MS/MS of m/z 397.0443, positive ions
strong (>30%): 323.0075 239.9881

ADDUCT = [M+H]+
FORMULA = C17H17ClN2O3S2
SMILES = CCOC(=O)C1CSCCN1C(=O)c1csc(-c2ccccc2Cl)n1
INSTRUMENT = Orbitrap ID-X
COLLISION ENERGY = 30% (normalized)
